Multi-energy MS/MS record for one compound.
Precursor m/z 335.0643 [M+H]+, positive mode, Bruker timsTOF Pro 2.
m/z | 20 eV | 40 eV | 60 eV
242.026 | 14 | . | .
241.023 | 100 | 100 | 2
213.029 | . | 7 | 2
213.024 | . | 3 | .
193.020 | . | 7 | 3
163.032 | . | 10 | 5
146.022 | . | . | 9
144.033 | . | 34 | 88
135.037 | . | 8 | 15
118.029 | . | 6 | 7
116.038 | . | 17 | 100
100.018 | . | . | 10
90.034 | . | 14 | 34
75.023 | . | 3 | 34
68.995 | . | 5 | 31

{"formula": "C16H9F3N2O3", "smiles": "O=C(Oc1ccccc1)c1ccc(-c2noc(C(F)(F)F)n2)cc1"}
